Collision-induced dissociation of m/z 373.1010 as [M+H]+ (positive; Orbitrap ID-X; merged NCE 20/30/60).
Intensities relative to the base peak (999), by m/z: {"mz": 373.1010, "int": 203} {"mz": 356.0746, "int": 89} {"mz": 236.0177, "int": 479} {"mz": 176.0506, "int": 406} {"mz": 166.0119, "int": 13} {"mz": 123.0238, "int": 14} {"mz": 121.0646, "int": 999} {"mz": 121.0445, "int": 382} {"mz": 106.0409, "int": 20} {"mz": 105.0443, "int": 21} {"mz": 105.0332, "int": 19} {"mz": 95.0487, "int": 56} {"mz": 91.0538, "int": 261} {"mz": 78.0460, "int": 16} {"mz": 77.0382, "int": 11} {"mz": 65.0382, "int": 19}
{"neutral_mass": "372.0944", "fragments": "356.0746 C19H15FNO3S+, 236.0177 C11H7FNO2S+, 121.0646 C8H9O+, 95.0487 C6H7O+, 91.0538 C7H7+", "formula": "C19H17FN2O3S", "smiles": "COc1cccc(CNC(=O)CSc2ncc(-c3ccc(F)cc3)o2)c1"}
